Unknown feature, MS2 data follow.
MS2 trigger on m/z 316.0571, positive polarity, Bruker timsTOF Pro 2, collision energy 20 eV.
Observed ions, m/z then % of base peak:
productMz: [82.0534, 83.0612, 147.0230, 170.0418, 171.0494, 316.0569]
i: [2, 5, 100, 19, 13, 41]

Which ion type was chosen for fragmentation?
[M+H]+
What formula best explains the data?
C12H11F2N3O3S
Structure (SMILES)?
c1(F)cc2c(cc1F)N(S(=O)(=O)c1cn[nH]c1C)CCO2
